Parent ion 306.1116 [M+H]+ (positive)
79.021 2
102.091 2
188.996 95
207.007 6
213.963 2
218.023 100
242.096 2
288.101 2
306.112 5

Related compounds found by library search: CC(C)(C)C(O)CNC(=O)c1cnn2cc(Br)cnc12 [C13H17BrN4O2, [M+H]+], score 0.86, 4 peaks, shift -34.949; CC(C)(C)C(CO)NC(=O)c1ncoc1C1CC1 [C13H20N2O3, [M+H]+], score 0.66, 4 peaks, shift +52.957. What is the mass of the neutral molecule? 305.1045. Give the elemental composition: C11H19N3O5S. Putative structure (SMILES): CC(C)C(C)(O)CNS(=O)(=O)c1cnn(CC(=O)O)c1. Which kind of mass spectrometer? Orbitrap ID-X. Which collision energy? NCE 20%.
